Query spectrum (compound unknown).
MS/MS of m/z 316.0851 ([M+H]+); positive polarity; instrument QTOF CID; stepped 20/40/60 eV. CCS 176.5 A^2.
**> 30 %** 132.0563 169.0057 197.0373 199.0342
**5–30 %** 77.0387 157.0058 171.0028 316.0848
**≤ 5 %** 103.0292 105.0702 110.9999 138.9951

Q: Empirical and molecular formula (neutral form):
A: C16H14ClN3O2
Q: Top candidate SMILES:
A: N#Cc1ccc(NCc2cc(Cl)c3c(c2)OCCCO3)nc1
